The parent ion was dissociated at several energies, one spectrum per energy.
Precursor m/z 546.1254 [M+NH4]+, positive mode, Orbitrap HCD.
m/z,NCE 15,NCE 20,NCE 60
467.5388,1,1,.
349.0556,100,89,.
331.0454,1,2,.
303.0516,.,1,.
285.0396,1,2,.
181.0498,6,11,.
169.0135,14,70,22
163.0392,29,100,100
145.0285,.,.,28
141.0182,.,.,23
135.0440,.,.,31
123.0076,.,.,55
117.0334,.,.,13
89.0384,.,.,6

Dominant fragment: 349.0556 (C16H13O9+) at low energy, 163.0392 (C9H7O3+) at high energy.
Formula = C25H20O13
Np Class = Shikimates and Phenylpropanoids; Phenylpropanoids (C6-C3); Cinnamic acids and derivatives
Smiles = O=C(C=Cc1ccc(O)c(O)c1)OC1C=C(C(=O)O)OC(C(=O)O)C1OC(=O)C=Cc1ccc(O)c(O)c1
Name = (2S,3R,4R)-3,4-bis[[(E)-3-(3,4-dihydroxyphenyl)prop-2-enoyl]oxy]-3,4-dihydro-2H-pyran-2,6-dicarboxylic acid
Reported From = Ipomoea batatas
